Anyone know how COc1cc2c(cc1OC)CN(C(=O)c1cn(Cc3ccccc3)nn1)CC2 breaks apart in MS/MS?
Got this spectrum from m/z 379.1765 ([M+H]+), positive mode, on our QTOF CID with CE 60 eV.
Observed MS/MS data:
65.039:27 91.055:999[C7H7+] 103.055:45[C8H7+] 130.066:29[C9H8N+] 131.050:25[C9H7O+] 131.074:67[C9H9N+] 146.060:40[C9H8NO+] 146.073:32 147.069:33[C7H7N4+] 148.076:104[C9H10NO+] 160.076:45[C10H10NO+] 176.071:142[C10H10NO2+] 192.102:41[C11H14NO2+] 215.083:26
